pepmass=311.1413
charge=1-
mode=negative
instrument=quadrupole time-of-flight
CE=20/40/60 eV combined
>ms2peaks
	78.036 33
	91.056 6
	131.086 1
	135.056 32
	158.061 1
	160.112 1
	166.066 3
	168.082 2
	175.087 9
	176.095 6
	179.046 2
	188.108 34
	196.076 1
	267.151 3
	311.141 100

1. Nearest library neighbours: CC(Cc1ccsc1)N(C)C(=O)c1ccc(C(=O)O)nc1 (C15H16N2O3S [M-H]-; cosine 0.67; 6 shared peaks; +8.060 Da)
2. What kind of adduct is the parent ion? [M-H]-
3. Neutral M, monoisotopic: 312.1474
4. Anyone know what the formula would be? C18H20N2O3
5. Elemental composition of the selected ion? C18H19N2O3-
6. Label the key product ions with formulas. 188.108 C12H14NO-, 135.056 C7H7N2O-, 78.036 C5H4N-
7. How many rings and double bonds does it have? 10
8. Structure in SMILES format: CCC(Cc1ccccc1)N(C)C(=O)c1ccnc(C(=O)O)c1
